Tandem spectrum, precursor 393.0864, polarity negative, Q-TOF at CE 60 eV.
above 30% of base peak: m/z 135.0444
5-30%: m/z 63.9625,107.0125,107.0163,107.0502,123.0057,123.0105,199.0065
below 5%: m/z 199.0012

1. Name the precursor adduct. [M-H]-
2. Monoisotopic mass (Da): 394.0947
3. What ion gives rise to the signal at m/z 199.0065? C8H7O4S-
4. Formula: C16H18N4O6S
5. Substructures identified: carboxylic acid; sulfonamide; benzene ring; pyrrolidine
6. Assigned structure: Cn1cnnc1C1CCCN1S(=O)(=O)c1cc2c(c(C(=O)O)c1)OCCO2
